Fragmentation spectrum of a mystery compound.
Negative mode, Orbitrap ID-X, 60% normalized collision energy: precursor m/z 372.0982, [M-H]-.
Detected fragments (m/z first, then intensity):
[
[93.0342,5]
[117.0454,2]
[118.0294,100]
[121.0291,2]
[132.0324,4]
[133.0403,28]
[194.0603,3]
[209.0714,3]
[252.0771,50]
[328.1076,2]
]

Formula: C21H15N3O4
Name: Deferasirox
Smiles: O=C(O)c1ccc(-n2nc(-c3ccccc3O)nc2-c2ccccc2O)cc1
